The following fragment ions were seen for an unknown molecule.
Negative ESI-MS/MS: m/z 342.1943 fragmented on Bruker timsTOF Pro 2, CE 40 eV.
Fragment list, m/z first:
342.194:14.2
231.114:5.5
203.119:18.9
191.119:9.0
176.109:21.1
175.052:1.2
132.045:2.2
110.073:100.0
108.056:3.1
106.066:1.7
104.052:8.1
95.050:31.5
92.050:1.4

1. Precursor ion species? [M-H]-
2. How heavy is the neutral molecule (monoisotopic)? 343.2008
3. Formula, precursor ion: C18H24N5O2-
4. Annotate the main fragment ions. 203.119 C12H15N2O-, 191.119 C11H15N2O-, 176.109 C11H14NO-, 110.073 C5H8N3-, 104.052 C7H6N-
5. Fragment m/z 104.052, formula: C7H6N-
6. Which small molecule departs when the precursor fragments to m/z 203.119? C6H9N3O
7. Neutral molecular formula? C18H25N5O2
8. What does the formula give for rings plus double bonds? 9
9. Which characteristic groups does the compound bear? amide; aniline nitrogen; benzene ring; pyrazole
10. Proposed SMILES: c1cc(C(=O)NC(C)(C)C)ccc1NCC(=O)Nc1cc(C)nn1C
